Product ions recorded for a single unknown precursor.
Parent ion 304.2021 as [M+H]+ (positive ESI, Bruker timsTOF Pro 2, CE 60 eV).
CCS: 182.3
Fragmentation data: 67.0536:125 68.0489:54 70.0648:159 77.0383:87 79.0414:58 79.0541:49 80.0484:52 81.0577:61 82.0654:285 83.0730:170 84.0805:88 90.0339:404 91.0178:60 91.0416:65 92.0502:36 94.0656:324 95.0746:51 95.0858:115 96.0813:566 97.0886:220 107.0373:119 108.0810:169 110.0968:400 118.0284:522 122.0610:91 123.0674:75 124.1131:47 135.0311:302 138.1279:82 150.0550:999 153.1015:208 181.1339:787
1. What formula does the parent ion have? C17H26N3O2+
2. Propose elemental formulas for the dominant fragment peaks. 181.1339 C10H17N2O+; 150.0550 C8H8NO2+; 96.0813 C6H10N+
3. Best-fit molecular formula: C17H25N3O2
4. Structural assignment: COc1cc(CC(=O)N2CCC3(CCN(C)CC3)C2)ccn1
